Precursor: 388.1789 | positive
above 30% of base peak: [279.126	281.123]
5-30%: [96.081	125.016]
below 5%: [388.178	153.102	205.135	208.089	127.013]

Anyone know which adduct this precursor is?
[M+H]+
Q: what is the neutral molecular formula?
C21H26ClN3O2
Calculated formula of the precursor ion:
C21H27ClN3O2+
Exam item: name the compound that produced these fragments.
N-[(4-chlorophenyl)methyl]-N-methyl-2-{4-[(3-methylpyridin-4-yl)oxy]piperidin-1-yl}acetamide
2D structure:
Cc1cnccc1OC1CCN(CC(=O)N(C)Cc2ccc(Cl)cc2)CC1
Instrument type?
Bruker timsTOF Pro 2
Energy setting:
20 eV
CCS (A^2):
196.5
